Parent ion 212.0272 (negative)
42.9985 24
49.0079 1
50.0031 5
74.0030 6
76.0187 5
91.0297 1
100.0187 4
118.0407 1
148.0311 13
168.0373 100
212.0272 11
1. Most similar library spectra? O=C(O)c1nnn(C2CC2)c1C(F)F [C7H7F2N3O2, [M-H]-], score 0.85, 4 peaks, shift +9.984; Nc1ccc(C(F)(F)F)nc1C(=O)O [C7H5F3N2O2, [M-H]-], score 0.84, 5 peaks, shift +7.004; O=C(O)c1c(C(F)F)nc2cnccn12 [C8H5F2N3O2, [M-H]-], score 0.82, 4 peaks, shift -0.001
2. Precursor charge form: [M-H]-
3. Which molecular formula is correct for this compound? C8H5F2N3O2
4. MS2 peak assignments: 168.0373 C7H4F2N3-; 148.0311 C7H3FN3-
5. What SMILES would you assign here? O=C(O)c1ccc2nnc(C(F)F)n2c1
6. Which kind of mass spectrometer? Orbitrap ID-X
7. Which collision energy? merged NCE 15/20/60
